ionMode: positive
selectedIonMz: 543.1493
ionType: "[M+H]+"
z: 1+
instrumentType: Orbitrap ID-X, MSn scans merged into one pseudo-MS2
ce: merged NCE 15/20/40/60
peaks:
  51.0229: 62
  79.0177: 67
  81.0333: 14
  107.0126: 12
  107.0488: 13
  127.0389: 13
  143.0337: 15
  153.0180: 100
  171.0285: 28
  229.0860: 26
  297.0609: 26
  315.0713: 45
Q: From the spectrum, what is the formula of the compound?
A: C27H26O12
Q: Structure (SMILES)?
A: O=C(OCC1OC(Oc2ccc(C=Cc3cc(O)cc(O)c3)cc2)C(O)C(O)C1O)c1cc(O)c(O)c(O)c1
Q: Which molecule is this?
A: Resveratrol 4'-(6-galloylglucoside)
